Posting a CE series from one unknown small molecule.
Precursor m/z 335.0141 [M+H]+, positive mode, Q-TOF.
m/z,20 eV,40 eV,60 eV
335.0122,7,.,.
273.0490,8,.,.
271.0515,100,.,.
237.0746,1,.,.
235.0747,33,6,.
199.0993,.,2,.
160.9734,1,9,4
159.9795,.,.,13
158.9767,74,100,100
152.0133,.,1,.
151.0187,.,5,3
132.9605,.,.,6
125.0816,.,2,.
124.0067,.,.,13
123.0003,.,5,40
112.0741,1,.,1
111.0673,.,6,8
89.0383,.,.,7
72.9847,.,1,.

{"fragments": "158.9767 C7H5Cl2+, 123.0003 C7H4Cl+", "formula": "C11H12Cl2N4O2S", "smiles": "Cc1nc(NS(=O)(=O)Cc2c(Cl)cccc2Cl)n(C)n1"}
